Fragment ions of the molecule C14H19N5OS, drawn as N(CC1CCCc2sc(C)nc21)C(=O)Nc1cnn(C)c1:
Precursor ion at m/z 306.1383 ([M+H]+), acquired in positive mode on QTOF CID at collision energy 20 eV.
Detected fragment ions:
1) 306.1390	16 [C14H20N5OS+]
2) 209.0753	100 [C10H13N2OS+]
3) 183.0957	45 [C9H15N2S+]
4) 166.0697	10 [C9H12NS+]
5) 124.0514	2 [C5H6N3O+]
CCS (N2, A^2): 173.5
